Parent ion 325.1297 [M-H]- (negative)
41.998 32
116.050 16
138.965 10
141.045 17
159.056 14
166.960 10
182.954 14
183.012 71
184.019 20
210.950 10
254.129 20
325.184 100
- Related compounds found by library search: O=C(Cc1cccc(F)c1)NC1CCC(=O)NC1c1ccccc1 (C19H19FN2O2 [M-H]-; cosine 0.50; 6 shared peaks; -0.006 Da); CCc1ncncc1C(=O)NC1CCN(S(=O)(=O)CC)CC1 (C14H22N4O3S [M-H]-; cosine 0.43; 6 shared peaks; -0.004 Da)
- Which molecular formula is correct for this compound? C17H18N4O3
- Which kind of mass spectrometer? Orbitrap ID-X
- Energy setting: NCE 45
